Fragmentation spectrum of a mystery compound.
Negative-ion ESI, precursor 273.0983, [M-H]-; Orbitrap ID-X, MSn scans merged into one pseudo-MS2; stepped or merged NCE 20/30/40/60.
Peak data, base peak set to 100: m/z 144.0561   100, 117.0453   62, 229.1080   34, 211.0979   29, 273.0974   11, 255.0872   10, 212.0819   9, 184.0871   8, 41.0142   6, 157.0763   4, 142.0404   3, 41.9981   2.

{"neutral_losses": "CO2 (carbon dioxide) to 229.1080; C5H7NO3 (pyroglutamic acid) to 144.0561", "formula": "C13H14N4O3", "groups": "carboxylic acid; amide; benzene ring; pyrimidine", "smiles": "NC(=O)CCC(Nc1ncnc2ccccc12)C(=O)O"}
